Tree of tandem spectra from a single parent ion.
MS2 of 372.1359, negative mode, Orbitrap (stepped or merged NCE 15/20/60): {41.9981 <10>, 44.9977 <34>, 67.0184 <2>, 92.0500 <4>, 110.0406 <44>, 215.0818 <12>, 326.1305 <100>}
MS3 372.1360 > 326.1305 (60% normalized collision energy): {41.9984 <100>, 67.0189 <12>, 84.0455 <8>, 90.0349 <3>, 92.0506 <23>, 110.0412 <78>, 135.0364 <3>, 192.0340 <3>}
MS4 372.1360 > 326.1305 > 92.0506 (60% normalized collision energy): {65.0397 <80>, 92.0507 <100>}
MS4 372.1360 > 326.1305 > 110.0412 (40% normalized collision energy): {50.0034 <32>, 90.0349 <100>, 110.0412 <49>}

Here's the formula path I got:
C19H19FN3O4- -(CH2O2)-> C18H17FN3O2- -(C12H11FN2O2)-> C6H6N-
C19H19FN3O4- -(CH2O2)-> C18H17FN3O2- -(C12H12N2O2)-> C6H5FN-
Which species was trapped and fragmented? [M+HCOO]-. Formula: C18H18FN3O2. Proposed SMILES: O=C(Nc1cccc(F)c1)NC1CCCN(c2ccccc2)C1=O.
